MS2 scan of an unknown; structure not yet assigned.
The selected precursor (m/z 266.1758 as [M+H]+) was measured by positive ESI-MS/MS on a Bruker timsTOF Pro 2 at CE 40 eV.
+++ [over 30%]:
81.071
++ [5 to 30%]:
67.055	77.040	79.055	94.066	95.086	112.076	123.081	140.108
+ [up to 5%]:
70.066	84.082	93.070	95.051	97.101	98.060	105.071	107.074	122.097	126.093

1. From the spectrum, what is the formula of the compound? C15H23NO3
2. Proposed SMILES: C1(NC(=O)C2(CC=C)CCC2)CCC(C(=O)O)CC1
